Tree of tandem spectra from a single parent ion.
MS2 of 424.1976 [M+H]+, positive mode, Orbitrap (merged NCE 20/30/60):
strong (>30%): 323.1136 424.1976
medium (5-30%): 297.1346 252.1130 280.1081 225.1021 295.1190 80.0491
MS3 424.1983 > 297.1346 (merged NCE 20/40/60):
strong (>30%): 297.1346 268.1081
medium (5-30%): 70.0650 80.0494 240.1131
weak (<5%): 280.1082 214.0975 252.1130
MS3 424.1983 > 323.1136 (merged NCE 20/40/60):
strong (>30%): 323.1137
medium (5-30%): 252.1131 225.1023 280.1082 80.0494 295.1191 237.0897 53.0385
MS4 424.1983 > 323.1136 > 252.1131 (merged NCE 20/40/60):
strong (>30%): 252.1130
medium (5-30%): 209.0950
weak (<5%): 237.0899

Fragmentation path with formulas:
C22H26N5O4+ -(C6H9NO2)-> C16H17N4O2+
C22H26N5O4+ -(C5H11NO)-> C17H15N4O3+ -(C2HNO2)-> C15H14N3O+
Formula: C22H25N5O4
Smiles: COc1ccc(-c2cc3nc4c(c(=O)n3[nH]2)CCN(C(=O)NCC2CCCO2)C4)cc1
